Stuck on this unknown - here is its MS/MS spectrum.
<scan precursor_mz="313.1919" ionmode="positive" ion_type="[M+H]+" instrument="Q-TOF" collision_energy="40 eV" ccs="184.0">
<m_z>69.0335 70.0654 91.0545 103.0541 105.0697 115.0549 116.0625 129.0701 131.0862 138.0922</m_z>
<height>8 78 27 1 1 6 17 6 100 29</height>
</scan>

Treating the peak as [M+H]+ leaves a neutral of 313.1919 - 1.0073 = 312.1846 Da.
How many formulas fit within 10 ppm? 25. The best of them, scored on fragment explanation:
C16H25FN2O3 -1.0 ppm, 95%
C19H24N2O2 +2.7 ppm, 99%
C12H21FN8O +7.6 ppm, 100%
C16H28N2O2S -8.1 ppm, 95%
Tied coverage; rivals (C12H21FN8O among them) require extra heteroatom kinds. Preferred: C19H24N2O2, +2.7 ppm, RDBE 9.
Annotated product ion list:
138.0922 C8H12NO+, loss of C11H13NO
131.0862 C10H11+, loss of C9H14N2O2
116.0625 C9H8+, loss of C10H17N2O2
91.0545 C7H7+, loss of C12H18N2O2; benzyl/tropylium
70.0654 C4H8N+, loss of C15H17NO2; pyrrolinium (proline/pyrrolidine immonium)
Product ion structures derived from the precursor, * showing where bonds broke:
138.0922 *C1CCCN1C(=O)C1CC1
131.0862 *Cc1ccc(C2CC2)cc1
116.0625 *c1ccc(C2CC2)cc1
91.0545 *Cc1ccc(*)cc1
Identified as O=C(NCc1ccc(C2CC2)cc1)C1CCCN1C(=O)C1CC1 (molecular formula C19H24N2O2).
